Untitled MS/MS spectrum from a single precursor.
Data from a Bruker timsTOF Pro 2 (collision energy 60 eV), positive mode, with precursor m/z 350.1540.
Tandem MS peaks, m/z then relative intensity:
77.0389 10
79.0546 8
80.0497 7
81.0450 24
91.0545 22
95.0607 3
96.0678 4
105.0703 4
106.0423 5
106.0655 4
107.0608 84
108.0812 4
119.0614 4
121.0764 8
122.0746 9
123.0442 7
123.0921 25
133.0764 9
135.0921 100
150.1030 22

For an [M+H]+ ion, the uncharged species has mass 350.1540 - 1.0073 = 349.1467 Da.
10 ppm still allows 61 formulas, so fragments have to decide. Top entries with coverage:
C10H23N9OS2 +0.1 ppm, 100%
C17H21ClFN5 -0.7 ppm, 100%
C17H23N3O3S +2.0 ppm, 100%
C17H23N3O3S and C10H23N9OS2 explain the fragments about equally well. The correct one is C17H23N3O3S (+2.0 ppm, RDBE 8).
Fragments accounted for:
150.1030 C8H12N3+, loss of C9H12O3S
135.0921 C8H11N2+, loss of C9H13NO3S
123.0921 C7H11N2+, loss of C10H13NO3S
107.0608 C6H7N2+, loss of C11H17NO3S
91.0545 C7H7+, loss of C10H17N3O3S
81.0450 C4H5N2+, loss of C13H19NO3S
77.0389 C6H5+, loss of C11H19N3O3S; phenyl
Final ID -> CCOc1ccc(S(=O)(=O)NCc2cnn3c2CCCC3)cc1C | C17H23N3O3S
